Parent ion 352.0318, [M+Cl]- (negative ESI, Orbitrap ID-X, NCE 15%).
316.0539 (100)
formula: C12H10F3N3O4
rdbe: 8
class: Imidazolidines
name: nilutamide
smiles: CC1(C)NC(=O)N(c2ccc([N+](=O)[O-])c(C(F)(F)F)c2)C1=O
